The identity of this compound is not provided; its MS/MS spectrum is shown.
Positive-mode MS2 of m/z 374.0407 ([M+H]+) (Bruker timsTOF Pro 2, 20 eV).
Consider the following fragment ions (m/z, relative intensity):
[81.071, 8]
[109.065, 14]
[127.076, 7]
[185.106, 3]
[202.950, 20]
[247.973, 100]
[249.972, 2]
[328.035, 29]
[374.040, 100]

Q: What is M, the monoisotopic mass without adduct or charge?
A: 373.0325
Q: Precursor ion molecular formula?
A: C15H18BrFNO4+
Q: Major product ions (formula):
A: 328.035 C14H16BrFNO2+, 247.973 C8H8BrFNO2+, 202.950 C7H5BrFO+
Q: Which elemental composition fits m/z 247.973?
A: C8H8BrFNO2+
Q: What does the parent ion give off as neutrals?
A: CH2O2 (formic acid (or H2O + CO)) to 328.035
Q: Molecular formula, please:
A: C15H17BrFNO4
Q: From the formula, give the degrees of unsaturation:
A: 7
Q: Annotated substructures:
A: carboxylic acid; amide; benzene ring; aryl fluoride; aryl bromide
Q: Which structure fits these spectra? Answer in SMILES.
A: O=C(COc1ccc(Br)cc1F)NC1CCC(C(=O)O)CC1
